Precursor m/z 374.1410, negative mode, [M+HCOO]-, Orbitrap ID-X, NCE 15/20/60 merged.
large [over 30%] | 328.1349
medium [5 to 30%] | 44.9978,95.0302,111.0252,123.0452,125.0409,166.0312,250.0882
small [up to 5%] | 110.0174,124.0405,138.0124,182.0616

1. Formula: C19H20FNO3
2. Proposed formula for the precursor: C20H21FNO5-
3. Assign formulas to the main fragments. 328.1349 C19H19FNO3-, 125.0409 C7H6FO-, 95.0302 C6H4F-
4. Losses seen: CH2O2 (formic acid from the adduct) to 328.1349
5. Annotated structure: c1cccc(C(O)(CNC(=O)c2ccc(OC)c(F)c2)C2CC2)c1
